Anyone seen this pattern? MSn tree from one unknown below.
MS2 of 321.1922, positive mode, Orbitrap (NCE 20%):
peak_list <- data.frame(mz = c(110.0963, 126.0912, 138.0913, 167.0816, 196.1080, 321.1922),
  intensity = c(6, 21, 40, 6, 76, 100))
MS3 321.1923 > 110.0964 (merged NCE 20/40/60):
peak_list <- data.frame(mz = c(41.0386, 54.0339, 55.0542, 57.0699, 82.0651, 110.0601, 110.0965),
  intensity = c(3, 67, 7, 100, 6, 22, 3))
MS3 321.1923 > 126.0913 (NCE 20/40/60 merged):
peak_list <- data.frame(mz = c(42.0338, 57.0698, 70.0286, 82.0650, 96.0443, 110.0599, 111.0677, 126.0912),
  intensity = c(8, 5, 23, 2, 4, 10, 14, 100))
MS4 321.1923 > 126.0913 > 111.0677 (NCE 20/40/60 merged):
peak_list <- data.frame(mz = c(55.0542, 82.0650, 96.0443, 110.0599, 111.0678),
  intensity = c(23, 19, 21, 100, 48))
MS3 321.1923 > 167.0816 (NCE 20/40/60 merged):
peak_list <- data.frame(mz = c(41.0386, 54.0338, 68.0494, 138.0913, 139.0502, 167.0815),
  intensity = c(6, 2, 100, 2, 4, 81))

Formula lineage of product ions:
C16H25N4O3+ -(C9H13N3O3)-> C7H12N+
C16H25N4O3+ -(C9H13N3O2)-> C7H12NO+ -(CH3)-> C6H9NO+
C16H25N4O3+ -(C8H14N2O)-> C8H11N2O2+
Ionization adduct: [M+H]+. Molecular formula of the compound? C16H24N4O3. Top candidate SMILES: CCN1C(=O)C2CN(Cc3nc(C(C)(C)C)co3)CCN2C1=O.
